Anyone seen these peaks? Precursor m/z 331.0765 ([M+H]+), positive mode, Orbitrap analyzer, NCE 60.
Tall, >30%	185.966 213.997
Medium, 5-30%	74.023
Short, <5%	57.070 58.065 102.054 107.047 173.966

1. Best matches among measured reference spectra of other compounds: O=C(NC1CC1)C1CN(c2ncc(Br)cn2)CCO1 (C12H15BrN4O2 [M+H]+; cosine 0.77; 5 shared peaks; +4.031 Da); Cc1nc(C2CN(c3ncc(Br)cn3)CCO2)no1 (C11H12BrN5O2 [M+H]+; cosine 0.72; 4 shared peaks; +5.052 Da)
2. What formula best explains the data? C12H19BrN4O2
3. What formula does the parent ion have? C12H20BrN4O2+
4. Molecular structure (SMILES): CC(C)(C)OC(=O)NCCCNc1ncc(Br)cn1
